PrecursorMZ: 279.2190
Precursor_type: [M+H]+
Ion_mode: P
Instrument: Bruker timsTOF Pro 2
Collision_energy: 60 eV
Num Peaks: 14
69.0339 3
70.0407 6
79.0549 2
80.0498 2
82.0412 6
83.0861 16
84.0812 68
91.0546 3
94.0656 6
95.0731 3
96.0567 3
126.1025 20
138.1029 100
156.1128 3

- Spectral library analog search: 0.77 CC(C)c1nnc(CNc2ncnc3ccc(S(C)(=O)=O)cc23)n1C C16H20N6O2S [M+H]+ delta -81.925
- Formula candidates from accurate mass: C12H27FN4O2 (-0.3 ppm), C14H31ClN2O (-2.8 ppm), C15H26N4O (+3.8 ppm), C14H30O5 (+8.6 ppm), C8H23FN10 (+9.4 ppm); 7 CHNOPSFCl formulas within 10 ppm
- What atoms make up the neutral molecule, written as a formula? C15H26N4O
- Label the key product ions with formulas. 138.1029 C7H12N3+, 126.1025 C6H12N3+, 94.0656 C6H8N+, 84.0812 C5H10N+, 83.0861 C6H11+
- What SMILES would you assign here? CC(C)(C)c1nc(CNC(=O)CC(C)(C)C2CC2)n[nH]1
- Identify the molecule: N-[(5-tert-butyl-1H-1,2,4-triazol-3-yl)methyl]-3-cyclopropyl-3-methylbutanamide
